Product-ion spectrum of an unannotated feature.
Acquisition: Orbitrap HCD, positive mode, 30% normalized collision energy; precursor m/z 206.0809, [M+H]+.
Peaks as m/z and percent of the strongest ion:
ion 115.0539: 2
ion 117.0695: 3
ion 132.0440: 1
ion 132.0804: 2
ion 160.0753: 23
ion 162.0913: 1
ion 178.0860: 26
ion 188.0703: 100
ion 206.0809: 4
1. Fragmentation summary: 188.0703 C11H10NO2+, 178.0860 C10H12NO2+, 160.0753 C10H10NO+, 117.0695 C9H9+
2. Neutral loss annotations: H2O (water) to 188.0703, CO (carbon monoxide) to 178.0860, CH2O2 (formic acid (or H2O + CO)) to 160.0753
3. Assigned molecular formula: C11H11NO3
4. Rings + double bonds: 7
5. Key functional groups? carboxylic acid, lactam, benzene ring
6. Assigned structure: O=C(O)c1cccc(N2CCCC2=O)c1
